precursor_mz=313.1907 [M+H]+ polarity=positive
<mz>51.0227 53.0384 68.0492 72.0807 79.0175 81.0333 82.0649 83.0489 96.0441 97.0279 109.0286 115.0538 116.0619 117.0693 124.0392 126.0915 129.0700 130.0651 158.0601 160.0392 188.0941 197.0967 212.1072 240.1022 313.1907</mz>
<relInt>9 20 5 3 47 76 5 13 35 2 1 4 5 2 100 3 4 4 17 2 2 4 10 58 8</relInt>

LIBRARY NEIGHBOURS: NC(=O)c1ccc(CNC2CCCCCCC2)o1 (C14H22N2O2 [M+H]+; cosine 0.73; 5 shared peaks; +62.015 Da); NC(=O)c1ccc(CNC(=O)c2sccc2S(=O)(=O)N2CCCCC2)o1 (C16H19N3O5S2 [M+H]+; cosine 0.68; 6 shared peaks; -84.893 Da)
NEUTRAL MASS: 312.1838
FORMULA: C19H24N2O2
SMILES: CCN(CC)Cc1ccc(C(=O)NC2Cc3ccccc3C2)o1
INSTRUMENT: Orbitrap ID-X
COLLISION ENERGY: stepped or merged NCE 20/30/60
